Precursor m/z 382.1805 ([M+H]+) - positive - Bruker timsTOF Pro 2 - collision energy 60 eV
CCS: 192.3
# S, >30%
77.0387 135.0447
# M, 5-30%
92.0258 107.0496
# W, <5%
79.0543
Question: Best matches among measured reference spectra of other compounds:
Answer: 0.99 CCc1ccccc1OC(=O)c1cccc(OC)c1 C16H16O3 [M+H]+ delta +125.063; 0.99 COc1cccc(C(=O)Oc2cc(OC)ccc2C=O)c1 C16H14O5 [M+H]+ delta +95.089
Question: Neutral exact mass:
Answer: 381.1722
Question: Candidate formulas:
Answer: C18H27N3O4S (+2.6 ppm), C15H29Cl2N5O2 (+8.9 ppm), C16H26F3N3O2S (+9.0 ppm); 71 CHNOPSFCl formulas within 10 ppm
Question: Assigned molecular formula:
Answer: C18H27N3O4S
Question: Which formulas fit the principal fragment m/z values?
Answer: 135.0447 C8H7O2+, 107.0496 C7H7O+, 77.0387 C6H5+
Question: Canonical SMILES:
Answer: COc1ccc(C(=O)N2CCN(S(=O)(=O)N3CCC(C)CC3)CC2)cc1
